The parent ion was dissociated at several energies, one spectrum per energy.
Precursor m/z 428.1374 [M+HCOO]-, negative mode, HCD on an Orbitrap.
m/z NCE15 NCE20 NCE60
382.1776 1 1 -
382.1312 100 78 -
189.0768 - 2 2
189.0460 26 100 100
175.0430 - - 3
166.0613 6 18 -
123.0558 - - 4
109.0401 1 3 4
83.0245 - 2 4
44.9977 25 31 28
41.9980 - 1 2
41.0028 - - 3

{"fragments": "382.1312 C19H17FN5O3-", "formula": "C19H18FN5O3", "smiles": "Cc1cc(=O)n(CC(=O)NCCn2nc(-c3ccc(F)cc3)ccc2=O)cn1"}
